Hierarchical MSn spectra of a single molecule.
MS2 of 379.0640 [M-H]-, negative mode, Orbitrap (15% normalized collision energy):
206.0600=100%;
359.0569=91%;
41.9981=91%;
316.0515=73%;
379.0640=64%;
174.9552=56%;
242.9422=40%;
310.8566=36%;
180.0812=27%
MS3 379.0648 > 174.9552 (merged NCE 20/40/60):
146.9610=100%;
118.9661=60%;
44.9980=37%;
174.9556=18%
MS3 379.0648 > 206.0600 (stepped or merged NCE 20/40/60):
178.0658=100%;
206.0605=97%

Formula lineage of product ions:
C21H13ClFN2O2- -(C7H5ClFNO)-> C14H8NO-
{"formula": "C21H14ClFN2O2", "class": "Fluorenes", "smiles": "O=C(NC(=O)c1c(F)cccc1Cl)NC1c2ccccc2-c2ccccc21"}
